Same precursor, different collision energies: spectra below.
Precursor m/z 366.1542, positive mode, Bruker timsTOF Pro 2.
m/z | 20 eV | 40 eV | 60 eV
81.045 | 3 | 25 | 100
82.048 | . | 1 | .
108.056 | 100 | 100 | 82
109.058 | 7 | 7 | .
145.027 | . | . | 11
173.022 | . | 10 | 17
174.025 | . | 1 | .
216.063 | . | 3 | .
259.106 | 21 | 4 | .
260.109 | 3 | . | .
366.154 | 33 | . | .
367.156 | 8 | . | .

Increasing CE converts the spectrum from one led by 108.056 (C5H6N3+) to one led by 81.045 (C4H5N2+).
adduct	[M+H]+
formula	C17H18F3N5O
smiles	Nc1cnc(CN2CCN(C(=O)c3cccc(C(F)(F)F)c3)CC2)cn1
